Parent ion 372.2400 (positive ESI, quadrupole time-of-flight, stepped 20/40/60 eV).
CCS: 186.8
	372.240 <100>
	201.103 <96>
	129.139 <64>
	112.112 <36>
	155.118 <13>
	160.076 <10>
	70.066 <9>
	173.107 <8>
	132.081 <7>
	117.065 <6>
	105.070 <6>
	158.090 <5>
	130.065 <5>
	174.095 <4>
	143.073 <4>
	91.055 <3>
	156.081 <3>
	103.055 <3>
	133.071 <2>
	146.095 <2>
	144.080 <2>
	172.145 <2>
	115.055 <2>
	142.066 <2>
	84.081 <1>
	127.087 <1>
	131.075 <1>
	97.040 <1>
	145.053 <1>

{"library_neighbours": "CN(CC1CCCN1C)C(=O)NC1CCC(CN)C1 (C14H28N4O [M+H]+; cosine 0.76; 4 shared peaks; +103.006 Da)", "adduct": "[M+H]+", "formula": "C20H29N5O2", "fragments": "201.103 C12H13N2O+; 173.107 C11H13N2+; 160.076 C10H10NO+; 155.118 C8H15N2O+; 132.081 C9H10N+; 129.139 C7H17N2+; 112.112 C7H14N+; 70.066 C4H8N+", "diagnostic_ions": "91.055 = benzyl/tropylium; 70.066 = pyrrolinium (proline/pyrrolidine immonium)", "smiles": "CCCN1CCC(NC(=O)NC(C)c2ccc(-n3c(C)c[nH]c3=O)cc2)C1"}
